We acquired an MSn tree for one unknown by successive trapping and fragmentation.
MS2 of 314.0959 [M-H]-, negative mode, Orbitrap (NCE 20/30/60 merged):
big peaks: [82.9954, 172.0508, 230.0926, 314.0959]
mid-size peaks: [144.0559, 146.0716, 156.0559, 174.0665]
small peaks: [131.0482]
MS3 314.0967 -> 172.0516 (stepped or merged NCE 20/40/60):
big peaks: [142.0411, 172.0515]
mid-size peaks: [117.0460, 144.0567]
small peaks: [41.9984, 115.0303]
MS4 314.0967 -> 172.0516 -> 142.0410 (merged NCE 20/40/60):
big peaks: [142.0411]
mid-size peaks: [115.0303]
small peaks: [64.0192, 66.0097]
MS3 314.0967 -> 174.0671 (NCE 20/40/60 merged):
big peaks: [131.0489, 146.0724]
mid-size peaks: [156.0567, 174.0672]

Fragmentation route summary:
C16H16N3O2S- -(C7H10OS)-> C9H6N3O- -(CH2O)-> C8H4N3-
C16H16N3O2S- -(C7H8OS)-> C9H8N3O-
FORMULA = C16H17N3O2S
SMILES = O=C(Cn1c(NCCCO)nc2ccccc21)c1cccs1
